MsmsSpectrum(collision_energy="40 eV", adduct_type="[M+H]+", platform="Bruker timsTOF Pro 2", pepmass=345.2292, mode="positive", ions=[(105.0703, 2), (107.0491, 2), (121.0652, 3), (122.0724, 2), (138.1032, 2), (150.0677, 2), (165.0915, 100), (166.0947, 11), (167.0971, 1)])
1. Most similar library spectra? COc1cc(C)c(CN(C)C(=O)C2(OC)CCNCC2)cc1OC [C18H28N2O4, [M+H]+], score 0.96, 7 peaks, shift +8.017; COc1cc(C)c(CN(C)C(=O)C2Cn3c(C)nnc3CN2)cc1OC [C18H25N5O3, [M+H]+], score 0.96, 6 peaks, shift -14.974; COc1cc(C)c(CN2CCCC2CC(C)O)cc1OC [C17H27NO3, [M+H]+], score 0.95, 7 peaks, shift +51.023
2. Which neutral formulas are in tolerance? C10H30FN8O2P (+1.7 ppm), C19H28N4O2 (+2.0 ppm), C19H36OS2 (+3.4 ppm), C14H29ClN8 (+4.5 ppm), C14H26F2N8 (-8.5 ppm); 24 CHNOPSFCl formulas within 10 ppm
3. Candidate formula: C19H28N4O2
4. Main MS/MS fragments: 165.0915 C10H13O2+, 121.0652 C8H9O+
5. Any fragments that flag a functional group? 121.0652 = methoxybenzyl
6. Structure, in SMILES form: COc1cc(C)c(CN(C)Cc2nnc3n2CCCCC3)cc1OC
